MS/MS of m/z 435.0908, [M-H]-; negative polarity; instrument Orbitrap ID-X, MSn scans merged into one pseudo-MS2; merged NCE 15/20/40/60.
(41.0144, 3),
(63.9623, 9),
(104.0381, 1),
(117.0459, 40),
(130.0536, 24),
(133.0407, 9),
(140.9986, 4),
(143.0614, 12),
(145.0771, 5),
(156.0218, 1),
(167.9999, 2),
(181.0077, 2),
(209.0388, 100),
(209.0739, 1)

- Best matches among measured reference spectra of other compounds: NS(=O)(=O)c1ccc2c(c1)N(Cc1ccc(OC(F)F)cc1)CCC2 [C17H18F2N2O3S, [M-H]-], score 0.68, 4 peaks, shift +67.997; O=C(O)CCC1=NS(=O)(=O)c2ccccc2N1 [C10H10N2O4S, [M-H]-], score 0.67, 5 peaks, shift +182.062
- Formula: C19H21ClN4O4S
- SMILES: COc1ccc(Cl)cc1NC(=O)NCCN1c2ccccc2N(C2CC2)S1(=O)=O
